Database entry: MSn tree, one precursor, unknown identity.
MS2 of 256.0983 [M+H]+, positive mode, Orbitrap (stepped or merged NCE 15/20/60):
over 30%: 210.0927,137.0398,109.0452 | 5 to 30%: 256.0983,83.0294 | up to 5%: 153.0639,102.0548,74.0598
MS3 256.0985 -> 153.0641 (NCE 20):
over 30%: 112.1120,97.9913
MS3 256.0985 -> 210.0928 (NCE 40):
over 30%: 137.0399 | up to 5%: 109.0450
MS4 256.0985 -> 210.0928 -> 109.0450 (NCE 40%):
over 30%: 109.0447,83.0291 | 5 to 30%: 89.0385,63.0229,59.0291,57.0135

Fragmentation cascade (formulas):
C12H15FNO4+ -(CH2O2)-> C11H13FNO2+ -(C4H7NO2)-> C7H6F+
Top-ranked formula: C12H14FNO4
Structure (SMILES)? Cc1ccc(F)c(C(=O)NCC(C)(O)C(=O)O)c1
